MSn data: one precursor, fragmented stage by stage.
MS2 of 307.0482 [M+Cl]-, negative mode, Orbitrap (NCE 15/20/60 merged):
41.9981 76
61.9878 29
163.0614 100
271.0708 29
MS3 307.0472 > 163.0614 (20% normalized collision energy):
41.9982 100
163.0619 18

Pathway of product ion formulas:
C9H13Cl2N6O2- -(C2H6Cl2N2O)-> C7H7N4O-
What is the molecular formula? C9H13ClN6O2
Please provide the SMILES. Cc1ncc(CNC(=O)N(CCCl)N=O)c(N)n1
Which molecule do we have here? Nimustine
